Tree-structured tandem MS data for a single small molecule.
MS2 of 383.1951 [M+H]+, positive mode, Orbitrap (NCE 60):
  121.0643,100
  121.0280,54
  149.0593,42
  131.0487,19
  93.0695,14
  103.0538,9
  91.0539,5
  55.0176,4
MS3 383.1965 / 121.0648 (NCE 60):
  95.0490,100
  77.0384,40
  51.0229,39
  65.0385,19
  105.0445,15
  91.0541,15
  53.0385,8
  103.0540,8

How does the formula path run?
C22H27N2O4+, minus C14H18N2O3 gives C8H9O+
1. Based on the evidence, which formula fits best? C22H26N2O4
2. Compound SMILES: CCOc1ccccc1C(=O)N1CCCC1C(=O)NCCc1ccc(O)cc1
